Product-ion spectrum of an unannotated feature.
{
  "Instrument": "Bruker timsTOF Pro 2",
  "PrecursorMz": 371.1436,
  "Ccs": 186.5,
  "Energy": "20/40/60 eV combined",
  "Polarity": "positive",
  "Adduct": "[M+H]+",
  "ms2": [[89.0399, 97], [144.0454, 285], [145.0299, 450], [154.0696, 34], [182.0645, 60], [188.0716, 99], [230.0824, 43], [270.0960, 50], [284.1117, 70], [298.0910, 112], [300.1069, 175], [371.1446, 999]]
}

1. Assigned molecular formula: C20H22N2O3S
2. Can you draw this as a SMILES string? CC(C)(C)c1csc(C2CN(C(=O)c3cc4ccccc4o3)CCO2)n1
